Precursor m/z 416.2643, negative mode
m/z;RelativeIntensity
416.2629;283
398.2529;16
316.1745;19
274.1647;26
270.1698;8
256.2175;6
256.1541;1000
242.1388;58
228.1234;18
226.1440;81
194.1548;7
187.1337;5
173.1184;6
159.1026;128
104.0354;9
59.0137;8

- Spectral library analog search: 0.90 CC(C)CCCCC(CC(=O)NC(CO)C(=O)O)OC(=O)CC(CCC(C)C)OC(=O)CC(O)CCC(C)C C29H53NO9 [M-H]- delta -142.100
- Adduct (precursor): [M-H]-
- Formula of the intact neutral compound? C21H39NO7
- Product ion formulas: 256.1541 C13H22NO4-; 226.1440 C12H20NO3-; 159.1026 C8H15O3-
- What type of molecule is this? Carboxylic acids and derivatives / Amino acids, peptides, and analogues
- What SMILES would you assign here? C(CO)(NC(=O)CC(CCCCC(C)C)OC(=O)CC(O)CCC(C)C)C(=O)O
- MS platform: Orbitrap ID-X
- Which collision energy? 20% (normalized)
